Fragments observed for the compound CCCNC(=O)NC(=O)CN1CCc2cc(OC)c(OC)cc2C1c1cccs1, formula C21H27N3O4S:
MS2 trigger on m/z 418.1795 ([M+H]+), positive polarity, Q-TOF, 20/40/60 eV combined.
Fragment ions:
mass_to_charge = np.array([359.1069,97.0114,176.0797,259.0789,275.1031,191.0944,204.1026,418.1807,225.0913,190.0869,361.1060,228.0602,161.0602,226.0981])
intensity = np.array([100,81,40,24,19,18,15,15,9,8,8,7,6,6])
